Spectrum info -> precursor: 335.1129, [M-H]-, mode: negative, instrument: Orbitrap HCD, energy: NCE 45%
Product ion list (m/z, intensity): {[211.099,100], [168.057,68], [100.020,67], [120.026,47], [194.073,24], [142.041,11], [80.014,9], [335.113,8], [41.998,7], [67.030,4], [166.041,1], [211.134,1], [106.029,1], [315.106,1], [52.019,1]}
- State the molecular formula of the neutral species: C13H16F4N4O2
- Identify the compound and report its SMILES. Cc1nc(N2CCN(C(=O)CCC(F)(F)F)CC2)[nH]c(=O)c1F
- Proper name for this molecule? 5-fluoro-6-methyl-2-[4-(4,4,4-trifluorobutanoyl)piperazin-1-yl]-3,4-dihydropyrimidin-4-one
